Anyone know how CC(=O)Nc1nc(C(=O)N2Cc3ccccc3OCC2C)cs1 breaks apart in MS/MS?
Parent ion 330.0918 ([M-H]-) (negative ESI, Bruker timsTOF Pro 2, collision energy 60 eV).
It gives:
tall (> 30 %): 83.025, 107.025
medium (5–30 %): 81.046, 81.976 [C3NS-], 82.030 [C4H4NO-], 99.003 [C3H3N2S-], 140.017, 141.014 [C5H5N2OS-]
Ion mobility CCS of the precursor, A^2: 179.0
